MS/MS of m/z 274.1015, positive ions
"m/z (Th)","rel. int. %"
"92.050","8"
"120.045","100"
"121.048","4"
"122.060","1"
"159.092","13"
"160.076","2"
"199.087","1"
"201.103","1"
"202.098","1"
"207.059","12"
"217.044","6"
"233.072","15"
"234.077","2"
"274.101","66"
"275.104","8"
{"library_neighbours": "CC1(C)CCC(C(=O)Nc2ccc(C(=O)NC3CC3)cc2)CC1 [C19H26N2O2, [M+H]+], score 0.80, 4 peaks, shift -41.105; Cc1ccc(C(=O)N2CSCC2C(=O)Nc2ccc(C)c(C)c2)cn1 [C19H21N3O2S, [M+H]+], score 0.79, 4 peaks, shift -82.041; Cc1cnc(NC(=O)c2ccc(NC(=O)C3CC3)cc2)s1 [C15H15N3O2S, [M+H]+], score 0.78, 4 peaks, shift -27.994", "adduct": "[M+H]+", "formula": "C14H15N3OS", "fragments": "217.044 C11H9N2OS+, 159.092 C10H11N2+, 120.045 C7H6NO+, 92.050 C6H6N+", "rdbe": "9", "groups": "amide; pyridine; thiazole", "smiles": "Cc1ccc(C(=O)N(c2nc(C)cs2)C2CC2)cn1", "instrument": "Bruker timsTOF Pro 2", "collision_energy": "20 eV", "ccs": "161.8"}
